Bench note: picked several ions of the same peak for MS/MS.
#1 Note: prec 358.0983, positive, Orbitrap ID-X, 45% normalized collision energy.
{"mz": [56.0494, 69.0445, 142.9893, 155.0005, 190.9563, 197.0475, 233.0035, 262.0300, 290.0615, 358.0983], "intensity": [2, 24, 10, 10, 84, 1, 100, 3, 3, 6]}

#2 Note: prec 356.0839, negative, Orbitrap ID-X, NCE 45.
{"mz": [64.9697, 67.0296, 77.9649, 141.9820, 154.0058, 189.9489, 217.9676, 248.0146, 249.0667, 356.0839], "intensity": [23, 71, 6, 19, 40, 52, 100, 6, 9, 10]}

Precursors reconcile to 357.0910 from 358.0983 as [M+H]+; 357.0912 from 356.0839 as [M-H]-.
formula	C15H20ClN3O3S
fragments	from the [M+H]+ precursor, 290.0615 C12H17ClNO3S+, 262.0300 C10H13ClNO3S+, 233.0035 C9H10ClO3S+, 190.9563 C6H4ClO3S+, 69.0445 C3H5N2+
smiles	CCCOc1cc(S(=O)(=O)NCCCn2ccnc2)ccc1Cl
